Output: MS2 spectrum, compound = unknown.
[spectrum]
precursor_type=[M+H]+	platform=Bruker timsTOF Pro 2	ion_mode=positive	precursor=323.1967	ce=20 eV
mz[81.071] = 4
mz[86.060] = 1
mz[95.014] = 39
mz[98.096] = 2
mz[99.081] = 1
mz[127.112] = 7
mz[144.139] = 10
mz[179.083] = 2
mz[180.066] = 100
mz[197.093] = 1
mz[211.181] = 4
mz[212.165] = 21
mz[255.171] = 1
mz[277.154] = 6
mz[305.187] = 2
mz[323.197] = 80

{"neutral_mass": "322.1893", "neutral_losses": "C2H6O (ethanol) to 277.154", "formula": "C17H26N2O4", "rdbe": "6", "smiles": "CCOC1CC(NC(=O)CCCNC(=O)c2ccco2)C1(C)C"}
